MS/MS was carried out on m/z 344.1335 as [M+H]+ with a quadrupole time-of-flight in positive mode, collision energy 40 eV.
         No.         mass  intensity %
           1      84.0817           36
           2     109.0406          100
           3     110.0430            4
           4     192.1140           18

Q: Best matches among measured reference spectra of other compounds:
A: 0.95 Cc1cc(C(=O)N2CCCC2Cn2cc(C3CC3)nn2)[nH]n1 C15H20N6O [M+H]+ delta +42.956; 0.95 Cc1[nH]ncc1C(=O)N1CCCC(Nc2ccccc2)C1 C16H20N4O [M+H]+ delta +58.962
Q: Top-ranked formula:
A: C14H16F3N5O2
Q: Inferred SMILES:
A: Cc1cc(C(=O)N2CCCCC2c2nnc(CC(F)(F)F)o2)[nH]n1
Q: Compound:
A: 1-(3-methyl-1H-pyrazole-5-carbonyl)-2-[5-(2,2,2-trifluoroethyl)-1,3,4-oxadiazol-2-yl]piperidine
